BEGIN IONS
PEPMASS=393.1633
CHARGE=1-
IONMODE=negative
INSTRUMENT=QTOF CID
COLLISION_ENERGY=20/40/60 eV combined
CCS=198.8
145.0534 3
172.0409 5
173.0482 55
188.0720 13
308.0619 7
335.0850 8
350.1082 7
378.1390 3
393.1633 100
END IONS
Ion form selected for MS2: [M-H]-
If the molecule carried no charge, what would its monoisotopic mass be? 394.1693
What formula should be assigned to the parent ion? C23H22FN2O3-
Determine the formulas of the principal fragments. 335.0850 C19H12FN2O3-, 188.0720 C11H10NO2-, 173.0482 C10H7NO2-
Give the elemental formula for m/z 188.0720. C11H10NO2-
Neutral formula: C23H23FN2O3
Ring/double-bond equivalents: 13
Tentative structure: COc1cccc2c(=O)c(C)c(C(=O)NC(c3ccc(F)cc3)C3CCC3)[nH]c12
